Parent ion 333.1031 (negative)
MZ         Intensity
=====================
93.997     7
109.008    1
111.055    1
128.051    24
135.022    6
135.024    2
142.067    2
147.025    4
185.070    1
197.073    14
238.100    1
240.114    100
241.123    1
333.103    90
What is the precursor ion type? [M-H]-. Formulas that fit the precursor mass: C15H18N4O3S (+1.2 ppm), C10H22O12 (-2.2 ppm), C13H20F5O2P (-5.2 ppm); 77 CHNOPSFCl formulas within 10 ppm. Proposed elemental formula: C15H18N4O3S. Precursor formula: C15H17N4O3S-. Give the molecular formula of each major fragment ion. 240.114 C14H14N3O-, 197.073 C12H9N2O-, 128.051 C9H6N-, 93.997 CH4NO2S-. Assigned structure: CNS(=O)(=O)N1CCN(C(=O)c2nccc3ccccc23)CC1. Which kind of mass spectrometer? Bruker timsTOF Pro 2. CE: stepped 20/40/60 eV. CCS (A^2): 182.5.
